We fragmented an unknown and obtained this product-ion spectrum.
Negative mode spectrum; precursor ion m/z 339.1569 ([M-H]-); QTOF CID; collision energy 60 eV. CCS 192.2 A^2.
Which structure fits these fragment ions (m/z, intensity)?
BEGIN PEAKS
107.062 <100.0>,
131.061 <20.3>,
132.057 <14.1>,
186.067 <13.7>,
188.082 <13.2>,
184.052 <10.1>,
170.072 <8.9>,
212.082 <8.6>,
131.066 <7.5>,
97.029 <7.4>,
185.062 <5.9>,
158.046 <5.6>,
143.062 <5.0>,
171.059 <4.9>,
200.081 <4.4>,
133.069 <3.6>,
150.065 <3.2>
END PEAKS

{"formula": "C17H20N6O2", "smiles": "Cc1ccc2nc(CN3CCCCC3c3nc(=O)[nH][nH]3)cc(=O)n2c1"}
